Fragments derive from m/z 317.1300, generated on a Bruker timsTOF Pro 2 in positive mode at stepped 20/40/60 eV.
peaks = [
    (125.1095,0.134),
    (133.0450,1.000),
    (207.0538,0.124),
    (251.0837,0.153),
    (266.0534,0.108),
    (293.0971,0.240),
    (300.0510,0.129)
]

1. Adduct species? [M+H]+
2. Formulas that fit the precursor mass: C19H21ClO2 (-0.9 ppm), C17H17FN2O3 (+1.3 ppm), C11H22ClFN2O5 (+8.2 ppm); 52 CHNOPSFCl formulas within 10 ppm
3. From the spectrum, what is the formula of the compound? C17H17FN2O3
4. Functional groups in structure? amide, benzene ring, piperidine, furan, aryl fluoride
5. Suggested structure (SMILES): NC(=O)C1CCN(C(=O)c2ccc(-c3ccc(F)cc3)o2)CC1
